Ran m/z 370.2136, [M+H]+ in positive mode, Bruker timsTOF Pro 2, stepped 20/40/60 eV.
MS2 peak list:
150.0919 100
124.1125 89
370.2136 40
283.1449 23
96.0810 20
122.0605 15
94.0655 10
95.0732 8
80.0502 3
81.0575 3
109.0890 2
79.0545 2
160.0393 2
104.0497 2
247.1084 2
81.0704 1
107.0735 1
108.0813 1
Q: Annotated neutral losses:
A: C4H9NO (morpholine) to 283.1449
Q: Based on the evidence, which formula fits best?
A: C21H27N3O3
Q: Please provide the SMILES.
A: CCn1c(C)cc(C(=O)Nc2cccc(C(=O)N3CCOCC3)c2C)c1C
Q: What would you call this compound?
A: 1-ethyl-2,5-dimethyl-N-[2-methyl-3-(morpholine-4-carbonyl)phenyl]-1H-pyrrole-3-carboxamide
